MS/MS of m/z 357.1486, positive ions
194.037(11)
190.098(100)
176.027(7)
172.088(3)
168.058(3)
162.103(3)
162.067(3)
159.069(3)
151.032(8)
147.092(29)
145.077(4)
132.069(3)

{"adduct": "[M+H]+", "neutral_mass": "356.1404", "formula": "C19H21ClN4O", "precursor_ion": "C19H22ClN4O+", "fragments": "194.037 C10H9ClNO+, 190.098 C10H12N3O+, 176.027 C10H7ClN+, 151.032 C9H8Cl+, 147.092 C9H11N2+", "smiles": "O=C(NC1CCN(c2ccccn2)C1)N1CCc2c(Cl)cccc2C1", "instrument": "Bruker timsTOF Pro 2", "collision_energy": "40 eV", "ccs": "181.3"}
